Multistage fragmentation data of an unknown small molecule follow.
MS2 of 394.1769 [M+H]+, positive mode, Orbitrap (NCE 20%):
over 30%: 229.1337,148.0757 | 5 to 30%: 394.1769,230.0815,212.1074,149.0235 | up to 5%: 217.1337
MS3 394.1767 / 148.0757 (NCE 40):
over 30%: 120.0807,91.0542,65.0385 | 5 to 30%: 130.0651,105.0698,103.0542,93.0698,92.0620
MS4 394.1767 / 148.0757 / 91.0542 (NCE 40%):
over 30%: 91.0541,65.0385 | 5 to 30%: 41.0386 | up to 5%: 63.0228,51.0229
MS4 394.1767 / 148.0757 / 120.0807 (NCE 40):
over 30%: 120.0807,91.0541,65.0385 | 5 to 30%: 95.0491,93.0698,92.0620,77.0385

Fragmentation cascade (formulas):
C22H24N3O4+, minus C13H14N2O3 gives C9H10NO+, minus C2H3NO gives C7H7+
C22H24N3O4+, minus C13H14N2O3 gives C9H10NO+, minus CO gives C8H10N+
Question: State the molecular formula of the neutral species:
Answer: C22H23N3O4
Question: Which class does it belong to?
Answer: N-acylpiperidines
Question: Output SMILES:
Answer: Cc1ccc2c(c1)C(=O)NC1(CCN(C(=O)c3ccc4c(c3)OCO4)CC1)N2C
